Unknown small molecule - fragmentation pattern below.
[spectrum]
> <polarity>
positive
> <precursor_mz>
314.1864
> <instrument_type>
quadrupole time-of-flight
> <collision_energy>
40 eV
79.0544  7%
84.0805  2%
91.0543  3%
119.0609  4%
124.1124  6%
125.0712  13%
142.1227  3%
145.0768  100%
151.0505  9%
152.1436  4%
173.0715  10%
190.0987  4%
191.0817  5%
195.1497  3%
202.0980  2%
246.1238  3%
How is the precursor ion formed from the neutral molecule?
[M+H]+
What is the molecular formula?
C18H23N3O2
What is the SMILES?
C1CCC12CC(O)CCN2C(=O)Cc1cn2cccc(C)c2n1
